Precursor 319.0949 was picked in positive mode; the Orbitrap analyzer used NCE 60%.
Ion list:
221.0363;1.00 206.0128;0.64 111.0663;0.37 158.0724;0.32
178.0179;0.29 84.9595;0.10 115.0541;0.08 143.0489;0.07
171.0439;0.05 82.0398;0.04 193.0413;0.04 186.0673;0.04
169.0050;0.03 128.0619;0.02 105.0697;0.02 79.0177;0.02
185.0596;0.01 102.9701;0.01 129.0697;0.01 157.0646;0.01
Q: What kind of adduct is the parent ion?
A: [M+H]+
Q: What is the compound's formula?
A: C15H15ClN4O2
Q: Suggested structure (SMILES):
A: COc1ccc(-c2ccc(CNc3n[nH]c(C)n3)o2)cc1Cl
Q: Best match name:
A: N-{[5-(3-chloro-4-methoxyphenyl)-2-furyl]methyl}-N-(5-methyl-1H-1,2,4-triazol-3-yl)amine
